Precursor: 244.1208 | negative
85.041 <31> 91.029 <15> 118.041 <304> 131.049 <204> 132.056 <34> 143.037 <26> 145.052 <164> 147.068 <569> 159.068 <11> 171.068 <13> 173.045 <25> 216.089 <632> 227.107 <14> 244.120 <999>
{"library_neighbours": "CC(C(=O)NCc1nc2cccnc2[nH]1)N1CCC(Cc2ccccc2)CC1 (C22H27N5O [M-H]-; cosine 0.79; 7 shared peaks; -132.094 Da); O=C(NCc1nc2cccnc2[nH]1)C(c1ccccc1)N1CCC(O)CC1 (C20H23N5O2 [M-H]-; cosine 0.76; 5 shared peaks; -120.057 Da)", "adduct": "[M-H]-", "candidate_formulas": "C12H15N5O (+1.7 ppm), C12H23NS2 (+3.6 ppm), C7H15F4N5 (+7.0 ppm); 8 CHNOPSFCl formulas within 10 ppm", "formula": "C12H15N5O", "neutral_losses": "C2H4 (ethylene) to 216.089", "groups": "amide, primary amine, pyridine, imidazole", "smiles": "NC1(C(=O)NCc2nc3cccnc3[nH]2)CCC1", "name": "1-amino-N-({3H-imidazo[4,5-b]pyridin-2-yl}methyl)cyclobutane-1-carboxamide", "instrument": "Bruker timsTOF Pro 2", "collision_energy": "stepped 20/40/60 eV", "ccs": "167.8"}
